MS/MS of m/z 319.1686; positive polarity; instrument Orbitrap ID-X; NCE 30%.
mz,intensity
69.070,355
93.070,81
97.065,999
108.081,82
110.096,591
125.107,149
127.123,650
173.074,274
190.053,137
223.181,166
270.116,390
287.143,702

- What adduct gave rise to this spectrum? [M+H]+
- Molecular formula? C14H26N2O4S
- Annotate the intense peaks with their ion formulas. 287.143 C13H23N2O3S+, 127.123 C7H15N2+, 97.065 C6H9O+
- Calc. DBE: 3
- Detected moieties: methoxy, primary amine, sulfonamide, pyrrolidine
- What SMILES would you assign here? COC1(CS(=O)(=O)N2CC3CCCC3(N)C2)CCOCC1
